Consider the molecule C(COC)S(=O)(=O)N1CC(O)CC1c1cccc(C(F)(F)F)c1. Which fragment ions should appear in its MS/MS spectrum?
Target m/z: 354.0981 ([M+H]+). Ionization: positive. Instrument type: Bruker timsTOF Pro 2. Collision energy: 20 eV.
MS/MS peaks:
336.0878 : 8 <C14H17F3NO3S+>
272.1261 : 26
240.0992 : 15
213.0766 : 100
182.0488 : 21 <C5H12NO4S+>
125.0270 : 12 <C3H9O3S+>
123.0114 : 5 <C3H7O3S+>
107.0166 : 4 <C3H7O2S+>
